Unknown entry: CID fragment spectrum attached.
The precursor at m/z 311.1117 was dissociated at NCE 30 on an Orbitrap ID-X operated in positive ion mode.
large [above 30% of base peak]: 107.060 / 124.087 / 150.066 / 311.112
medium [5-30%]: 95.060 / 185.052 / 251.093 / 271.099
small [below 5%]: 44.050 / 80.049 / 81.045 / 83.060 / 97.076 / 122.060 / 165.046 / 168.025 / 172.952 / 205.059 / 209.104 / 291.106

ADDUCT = [M+H]+
NEUTRAL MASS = 310.1041
PRECURSOR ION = C14H14F3N4O+
FRAGMENTS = 271.099 C14H12FN4O+; 251.093 C14H11N4O+; 185.052 C8H7F2N2O+; 150.066 C7H8N3O+; 124.087 C6H10N3+; 107.060 C6H7N2+; 95.060 C5H7N2+; 80.049 C5H6N+
FORMULA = C14H13F3N4O
RDBE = 9
GROUPS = urea; benzene ring; imidazole; trifluoromethyl
NAME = N-[2-(TRIFLUOROMETHYL)PHENYL]-1H,4H,5H,6H,7H-IMIDAZO[4,5-C]PYRIDINE-5-CARBOXAMIDE
SMILES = O=C(Nc1ccccc1C(F)(F)F)N1CCc2nc[nH]c2C1
